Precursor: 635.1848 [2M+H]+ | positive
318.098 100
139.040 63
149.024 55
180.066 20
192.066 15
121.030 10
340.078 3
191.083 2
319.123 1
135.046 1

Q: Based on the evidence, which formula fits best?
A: C16H15NO6
Q: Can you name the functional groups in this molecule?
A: carboxylic acid, amide, benzene ring, furan
Q: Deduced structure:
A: Cc1oc(CN(C)C(=O)c2cccc3c2OCO3)cc1C(=O)O
Q: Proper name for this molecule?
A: 5-{[1-(1,3-dioxaindan-4-yl)-N-methylformamido]methyl}-2-methylfuran-3-carboxylic acid
Q: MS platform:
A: Bruker timsTOF Pro 2
Q: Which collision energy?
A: stepped 20/40/60 eV
Q: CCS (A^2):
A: 235.7
